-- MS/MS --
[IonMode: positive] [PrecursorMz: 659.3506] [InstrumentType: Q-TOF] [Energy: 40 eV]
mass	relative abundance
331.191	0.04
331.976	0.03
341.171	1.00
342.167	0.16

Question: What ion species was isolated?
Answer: [2M+Na]+
Question: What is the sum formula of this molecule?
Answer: C15H22N6O2
Question: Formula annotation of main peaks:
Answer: 341.171 C15H22N6NaO2+
